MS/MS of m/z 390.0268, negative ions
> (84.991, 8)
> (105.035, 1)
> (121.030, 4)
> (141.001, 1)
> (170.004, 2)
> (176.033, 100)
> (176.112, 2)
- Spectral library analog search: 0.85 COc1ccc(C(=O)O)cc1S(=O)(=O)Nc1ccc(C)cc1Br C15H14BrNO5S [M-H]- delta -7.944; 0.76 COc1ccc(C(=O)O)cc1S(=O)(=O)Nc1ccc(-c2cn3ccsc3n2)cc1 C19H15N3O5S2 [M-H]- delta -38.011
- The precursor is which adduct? [M-H]-
- Neutral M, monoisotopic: 391.0337
- From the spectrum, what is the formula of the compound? C15H12F3NO6S
- Major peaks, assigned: 176.033 C7H5F3NO-, 121.030 C7H5O2-, 84.991 CF3O-
- Total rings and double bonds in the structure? 9
- Proposed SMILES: COc1ccc(C(=O)O)cc1S(=O)(=O)Nc1ccccc1OC(F)(F)F
- Instrument: Bruker timsTOF Pro 2
- CE: 40 eV
- Collision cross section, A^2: 175.2
